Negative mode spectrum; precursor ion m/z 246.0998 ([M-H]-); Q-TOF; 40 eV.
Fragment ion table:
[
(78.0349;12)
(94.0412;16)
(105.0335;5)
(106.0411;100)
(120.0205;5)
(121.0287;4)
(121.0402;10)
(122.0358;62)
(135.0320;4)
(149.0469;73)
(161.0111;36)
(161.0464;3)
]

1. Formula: C11H13N5O2
2. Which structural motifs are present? amide; pyrimidine
3. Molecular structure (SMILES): C1CC1N(CC(N)=O)c1ncnc2onc(C)c12
